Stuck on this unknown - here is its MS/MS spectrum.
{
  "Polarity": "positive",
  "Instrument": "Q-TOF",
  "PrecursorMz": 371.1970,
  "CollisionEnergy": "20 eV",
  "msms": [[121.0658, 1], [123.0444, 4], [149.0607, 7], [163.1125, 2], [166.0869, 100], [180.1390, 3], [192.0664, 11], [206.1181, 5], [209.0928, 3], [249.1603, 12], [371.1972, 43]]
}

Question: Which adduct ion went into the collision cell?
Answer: [M+H]+
Question: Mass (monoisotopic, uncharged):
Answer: 370.1893
Question: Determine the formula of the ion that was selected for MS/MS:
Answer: C21H27N2O4+
Question: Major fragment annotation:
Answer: 249.1603 C14H21N2O2+, 209.0928 C10H13N2O3+, 206.1181 C12H16NO2+, 192.0664 C10H10NO3+, 180.1390 C11H18NO+, 166.0869 C9H12NO2+, 149.0607 C9H9O2+, 123.0444 C7H7O2+
Question: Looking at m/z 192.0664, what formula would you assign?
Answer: C10H10NO3+
Question: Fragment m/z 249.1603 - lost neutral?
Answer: C7H6O2
Question: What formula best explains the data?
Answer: C21H26N2O4
Question: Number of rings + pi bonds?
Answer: 10
Question: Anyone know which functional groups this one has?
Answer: phenol; methoxy; urea; benzene ring
Question: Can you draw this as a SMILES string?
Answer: COc1cccc(C(C)(C)CNC(=O)N2CCOc3cc(O)ccc3C2)c1
